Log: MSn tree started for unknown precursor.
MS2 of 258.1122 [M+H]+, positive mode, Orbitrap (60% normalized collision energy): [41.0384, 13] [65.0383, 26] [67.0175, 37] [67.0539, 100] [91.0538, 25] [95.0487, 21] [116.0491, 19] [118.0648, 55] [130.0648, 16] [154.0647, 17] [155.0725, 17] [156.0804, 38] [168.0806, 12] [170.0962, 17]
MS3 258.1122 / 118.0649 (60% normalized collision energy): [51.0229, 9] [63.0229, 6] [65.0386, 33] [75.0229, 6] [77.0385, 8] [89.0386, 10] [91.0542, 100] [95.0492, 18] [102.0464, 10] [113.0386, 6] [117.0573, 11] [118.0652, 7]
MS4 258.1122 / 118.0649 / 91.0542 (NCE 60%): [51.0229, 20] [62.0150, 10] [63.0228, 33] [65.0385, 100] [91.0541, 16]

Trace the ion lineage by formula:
C15H16NO3+, minus C7H8O3 gives C8H8N+, minus CHN gives C7H7+
1. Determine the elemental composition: C15H15NO3
2. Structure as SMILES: c12ccccc1C(C(=O)O)CN2C(=O)C1CC12CC2
